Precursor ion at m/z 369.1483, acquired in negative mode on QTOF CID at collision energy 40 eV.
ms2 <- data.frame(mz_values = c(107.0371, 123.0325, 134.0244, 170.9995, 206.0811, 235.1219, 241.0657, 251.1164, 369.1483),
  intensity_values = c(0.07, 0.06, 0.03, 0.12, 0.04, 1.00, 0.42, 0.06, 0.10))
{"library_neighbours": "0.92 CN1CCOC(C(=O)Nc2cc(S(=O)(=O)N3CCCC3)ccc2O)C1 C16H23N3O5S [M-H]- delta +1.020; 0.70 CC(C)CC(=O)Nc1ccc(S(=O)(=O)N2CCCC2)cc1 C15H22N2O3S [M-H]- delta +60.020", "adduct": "[M-H]-", "formula": "C17H26N2O5S", "precursor_ion": "C17H25N2O5S-", "fragments": "241.0657 C10H13N2O3S-; 206.0811 C11H12NO3-; 170.9995 C6H5NO3S-", "smiles": "CCOC(C(=O)Nc1cc(S(=O)(=O)N2CCCC2)ccc1O)C(C)C"}
